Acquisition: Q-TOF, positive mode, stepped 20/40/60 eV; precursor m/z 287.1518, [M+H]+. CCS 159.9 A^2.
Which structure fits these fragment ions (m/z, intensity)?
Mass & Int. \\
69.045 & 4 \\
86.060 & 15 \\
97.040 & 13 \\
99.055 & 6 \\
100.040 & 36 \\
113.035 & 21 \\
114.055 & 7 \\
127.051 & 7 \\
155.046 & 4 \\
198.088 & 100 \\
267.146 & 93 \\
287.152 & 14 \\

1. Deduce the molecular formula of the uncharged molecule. C12H19FN4O3
2. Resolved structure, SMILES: C(OCC(=O)N1CCNCC(C)(F)C1)c1nc(C)no1
